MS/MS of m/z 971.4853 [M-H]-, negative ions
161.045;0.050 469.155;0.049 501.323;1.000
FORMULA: C48H76O20
FRAGMENTS: 501.323 C30H45O6-, 469.155 C18H29O14-
CLASS: Lipids and lipid-like molecules / Steroids and steroid derivatives
GROUPS: carboxylic acid; ester; alcohol; glycoside; steroid-type tetracycle
SMILES: C=C(C)C1CCC2(C(=O)OC3OC(COC4OC(CO)C(OC5OC(C)C(O)C(O)C5O)C(O)C4O)C(O)C(O)C3O)CCC3(C)C(CC(O)C4C5(C)C(CC(=O)O)OC(C)(C)C5CCC43C)C12
NAME: Isochiisanoside
INSTRUMENT: Orbitrap ID-X
COLLISION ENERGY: 20% (normalized)
